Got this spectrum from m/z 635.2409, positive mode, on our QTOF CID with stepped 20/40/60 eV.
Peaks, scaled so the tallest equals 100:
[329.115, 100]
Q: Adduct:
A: [2M+Na]+
Q: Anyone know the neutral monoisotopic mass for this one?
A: 306.1247
Q: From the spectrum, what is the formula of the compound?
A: C15H19ClN4O
